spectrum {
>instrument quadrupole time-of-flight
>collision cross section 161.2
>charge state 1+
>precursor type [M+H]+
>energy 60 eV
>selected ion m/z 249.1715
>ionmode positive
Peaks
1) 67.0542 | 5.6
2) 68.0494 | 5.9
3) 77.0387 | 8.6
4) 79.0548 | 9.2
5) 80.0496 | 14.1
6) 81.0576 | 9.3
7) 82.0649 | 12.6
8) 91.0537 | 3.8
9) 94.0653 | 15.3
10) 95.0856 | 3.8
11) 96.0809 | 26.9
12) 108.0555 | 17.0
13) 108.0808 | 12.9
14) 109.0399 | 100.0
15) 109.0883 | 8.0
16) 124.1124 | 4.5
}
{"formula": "C13H20N4O", "groups": "amide, tertiary amine, piperidine, pyrazole", "smiles": "Cn1ccc(C(=O)NC2(C)CN3CCC2CC3)n1", "name": "1-methyl-N-{3-methyl-1-azabicyclo[2.2.2]octan-3-yl}-1H-pyrazole-3-carboxamide"}
